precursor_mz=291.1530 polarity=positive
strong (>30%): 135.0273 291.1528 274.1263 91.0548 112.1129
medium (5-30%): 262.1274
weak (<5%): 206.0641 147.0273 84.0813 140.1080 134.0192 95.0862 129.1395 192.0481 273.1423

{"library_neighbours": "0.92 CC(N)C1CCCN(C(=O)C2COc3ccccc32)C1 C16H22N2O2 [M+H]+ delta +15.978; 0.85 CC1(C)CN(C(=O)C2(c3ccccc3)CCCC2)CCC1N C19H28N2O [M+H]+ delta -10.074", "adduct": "[M+H]+", "candidate_formulas": "C16H22N2OS (+1.5 ppm), C15H24ClFO2 (+2.9 ppm), C13H20F2N2O3 (+5.3 ppm); 23 CHNOPSFCl formulas within 10 ppm", "formula": "C16H22N2OS", "fragments": "274.1263 C16H20NOS+, 262.1274 C15H20NOS+, 135.0273 C8H7S+, 112.1129 C7H14N+, 91.0548 C7H7+", "diagnostic_ions": "91.0548 = benzyl/tropylium", "rdbe": "7", "smiles": "CC(N)C1CCCN(C(=O)C2CSc3ccccc32)C1", "instrument": "Bruker timsTOF Pro 2", "collision_energy": "stepped 20/40/60 eV", "ccs": "167.2"}
